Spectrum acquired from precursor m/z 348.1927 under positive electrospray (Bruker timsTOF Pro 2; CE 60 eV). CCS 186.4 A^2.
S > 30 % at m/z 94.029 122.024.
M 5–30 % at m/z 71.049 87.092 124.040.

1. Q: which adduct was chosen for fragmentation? [M+H]+
2. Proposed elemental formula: C18H25N3O4
3. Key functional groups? amide; pyridine; piperazine
4. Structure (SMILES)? CC(C)Oc1ccc(C(=O)N2CCN(C(=O)C3CCCO3)CC2)cn1
